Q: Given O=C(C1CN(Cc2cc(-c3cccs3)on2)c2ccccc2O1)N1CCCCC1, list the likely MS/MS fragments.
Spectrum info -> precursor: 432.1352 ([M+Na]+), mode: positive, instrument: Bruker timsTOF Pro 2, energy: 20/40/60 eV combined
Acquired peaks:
intense (>30%) | 148.0760 / 259.1443 / 432.1340
moderate (5-30%) | 84.0811 / 98.0966 / 112.0755 / 120.0447 / 174.0556
Collision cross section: 203.8
